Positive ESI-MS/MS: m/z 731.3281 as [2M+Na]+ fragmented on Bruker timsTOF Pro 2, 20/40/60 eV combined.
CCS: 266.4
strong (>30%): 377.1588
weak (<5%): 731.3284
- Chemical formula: C19H22N4O3
